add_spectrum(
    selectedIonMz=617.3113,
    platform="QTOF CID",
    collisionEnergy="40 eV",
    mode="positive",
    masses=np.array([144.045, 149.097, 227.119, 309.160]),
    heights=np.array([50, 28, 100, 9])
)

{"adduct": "[2M+H]+", "formula": "C19H20N2O2", "smiles": "C1(c2ccc(C)o2)CCCCN1C(=O)c1ccc(C#N)cc1C"}
